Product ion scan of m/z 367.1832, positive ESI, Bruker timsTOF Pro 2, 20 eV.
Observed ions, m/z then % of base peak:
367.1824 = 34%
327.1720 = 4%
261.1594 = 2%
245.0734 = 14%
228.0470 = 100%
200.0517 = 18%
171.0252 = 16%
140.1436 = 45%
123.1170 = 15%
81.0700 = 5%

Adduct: [M+H-H2O]+
Candidate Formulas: C19H26F2N2O4 (+1.1 ppm), C24H29ClO2 (+2.3 ppm), C22H25F5 (-3.0 ppm), C15H22F2N8O2 (+8.1 ppm), C14H33ClN6S2 (-8.3 ppm); 79 CHNOPSFCl formulas within 10 ppm
Formula: C19H26F2N2O4
Smiles: CC(O)(CNC(=O)CNC(=O)c1ccccc1OC(F)F)C1CCCCC1
Name: N-(2-cyclohexyl-2-hydroxypropyl)-2-{[2-(difluoromethoxy)phenyl]formamido}acetamide
